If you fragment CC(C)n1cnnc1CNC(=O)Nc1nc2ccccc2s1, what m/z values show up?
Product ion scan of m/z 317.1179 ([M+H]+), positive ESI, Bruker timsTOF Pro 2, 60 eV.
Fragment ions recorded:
Tall [above 30% of base peak] at m/z 82.0405 [C3H4N3+],151.0329 [C7H7N2S+].
Medium [5-30%] at m/z 70.0407 [C2H4N3+],109.0113,122.0057,124.0220,125.0460 [C4H5N4O+],149.0175 [C7H5N2S+],150.0012,177.0124 [C8H5N2OS+].
Short [below 5%] at m/z 92.0498,106.0292.
Ion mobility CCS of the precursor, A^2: 177.4
